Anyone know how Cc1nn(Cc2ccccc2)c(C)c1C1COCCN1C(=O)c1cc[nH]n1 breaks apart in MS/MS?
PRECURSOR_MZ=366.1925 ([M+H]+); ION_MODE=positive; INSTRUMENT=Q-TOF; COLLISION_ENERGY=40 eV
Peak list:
91.055, 100.0
95.025, 48.4
138.067, 31.0
180.078, 17.8
94.041, 10.2
86.061, 7.4
229.135, 6.5
Collision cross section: 187.6
